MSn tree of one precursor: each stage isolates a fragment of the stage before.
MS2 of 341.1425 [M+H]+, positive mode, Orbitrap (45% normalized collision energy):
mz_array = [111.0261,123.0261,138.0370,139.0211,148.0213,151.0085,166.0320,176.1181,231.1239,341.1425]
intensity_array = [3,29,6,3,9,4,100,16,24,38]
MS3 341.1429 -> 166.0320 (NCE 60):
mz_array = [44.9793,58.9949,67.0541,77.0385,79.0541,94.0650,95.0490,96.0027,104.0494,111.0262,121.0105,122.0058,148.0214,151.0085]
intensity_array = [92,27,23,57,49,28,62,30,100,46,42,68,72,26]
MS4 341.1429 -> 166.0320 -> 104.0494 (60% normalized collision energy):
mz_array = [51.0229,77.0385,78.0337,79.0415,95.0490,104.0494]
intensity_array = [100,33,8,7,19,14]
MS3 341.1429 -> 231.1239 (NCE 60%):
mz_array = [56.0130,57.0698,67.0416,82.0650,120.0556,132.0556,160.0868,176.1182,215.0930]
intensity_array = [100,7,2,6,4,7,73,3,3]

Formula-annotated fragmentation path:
C18H21N4OS+ -(C10H13N3)-> C8H8NOS+ -(CH2OS)-> C7H6N+
C18H21N4OS+ -(C6H6S)-> C12H15N4O+
Based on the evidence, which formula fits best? C18H20N4OS. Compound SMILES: CC(C)(C)c1cn2nc(C(=O)N3CCc4sccc4C3)ccc2n1. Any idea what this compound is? 2-tert-butyl-6-{4H,5H,6H,7H-thieno[3,2-c]pyridine-5-carbonyl}imidazo[1,2-b]pyridazine.
